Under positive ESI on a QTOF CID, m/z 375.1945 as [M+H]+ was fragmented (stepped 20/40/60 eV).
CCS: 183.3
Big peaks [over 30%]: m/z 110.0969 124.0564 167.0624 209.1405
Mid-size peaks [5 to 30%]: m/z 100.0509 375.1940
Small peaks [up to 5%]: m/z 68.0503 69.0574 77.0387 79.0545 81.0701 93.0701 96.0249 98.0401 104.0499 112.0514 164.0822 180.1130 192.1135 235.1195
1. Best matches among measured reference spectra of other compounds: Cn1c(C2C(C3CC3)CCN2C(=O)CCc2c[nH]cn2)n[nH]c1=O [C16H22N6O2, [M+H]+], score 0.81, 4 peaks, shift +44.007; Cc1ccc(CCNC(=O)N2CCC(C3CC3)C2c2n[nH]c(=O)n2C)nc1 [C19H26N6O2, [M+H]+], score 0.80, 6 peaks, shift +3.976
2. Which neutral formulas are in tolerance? C20H26F4O2 (+0.9 ppm), C18H23FN6O2 (+1.5 ppm), C10H24F2N8O5 (+9.2 ppm); 73 CHNOPSFCl formulas within 10 ppm
3. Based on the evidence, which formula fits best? C18H23FN6O2
4. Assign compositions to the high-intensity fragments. 167.0624 C8H8FN2O+; 124.0564 C7H7FN+; 110.0969 C7H12N+; 100.0509 C3H6N3O+
5. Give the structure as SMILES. Cn1c(C2C(C3CC3)CCN2C(=O)NCCc2ncccc2F)n[nH]c1=O
